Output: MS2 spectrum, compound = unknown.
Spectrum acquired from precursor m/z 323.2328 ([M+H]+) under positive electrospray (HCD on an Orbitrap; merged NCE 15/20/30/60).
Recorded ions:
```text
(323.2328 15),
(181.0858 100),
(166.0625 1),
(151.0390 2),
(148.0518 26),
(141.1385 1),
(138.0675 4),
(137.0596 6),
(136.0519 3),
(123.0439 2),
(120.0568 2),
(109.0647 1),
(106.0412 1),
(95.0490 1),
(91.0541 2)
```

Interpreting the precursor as [M+H]+ gives M = 323.2328 - 1.0073, i.e. 322.2255 Da.
Candidates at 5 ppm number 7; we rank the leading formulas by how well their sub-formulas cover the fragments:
C18H30N2O3 -0.4 ppm, 100%
C16H32F2N2S +0.3 ppm, 68%
C11H27FN8O2 +4.4 ppm, 24%
C12H31N6O2P +2.8 ppm, 3%
m/z 148.0518 fits C18H30N2O3 (as C9H8O2+) and rules out C16H32F2N2S.
Most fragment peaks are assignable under C18H30N2O3, so it is kept (-0.4 ppm, RDBE 5).
The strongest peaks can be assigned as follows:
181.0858 C10H13O3+, loss of C8H18N2
148.0518 C9H8O2+, loss of C9H23N2O
138.0675 C8H10O2+, loss of C10H21N2O
137.0596 C8H9O2+, loss of C10H22N2O
Fragment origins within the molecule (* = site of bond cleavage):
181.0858 *Cc1cc(OC)c(OC)c(OC)c1
The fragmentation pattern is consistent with CCC(C)N1CCN(Cc2cc(OC)c(OC)c(OC)c2)CC1, formula C18H30N2O3.
